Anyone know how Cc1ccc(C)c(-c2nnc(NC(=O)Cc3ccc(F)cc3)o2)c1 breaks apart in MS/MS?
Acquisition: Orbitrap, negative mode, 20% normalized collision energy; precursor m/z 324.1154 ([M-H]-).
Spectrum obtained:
m=324.1144 i=100 <C18H15FN3O2->, m=177.0460 i=62, m=188.0820 i=61 <C10H10N3O->, m=173.0711 i=6 <C10H9N2O->, m=145.0763 i=5 <C9H9N2->
